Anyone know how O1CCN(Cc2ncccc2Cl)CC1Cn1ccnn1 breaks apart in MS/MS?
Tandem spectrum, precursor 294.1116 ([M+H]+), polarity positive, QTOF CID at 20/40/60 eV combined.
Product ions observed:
90.034 223 C6H4N+
99.000 122
126.011 726 C6H5ClN+
127.018 250
140.027 123 C7H7ClN+
169.053 352 C8H10ClN2+
225.079 187 C11H14ClN2O+
294.112 999 C13H17ClN5O+
CCS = 158.5
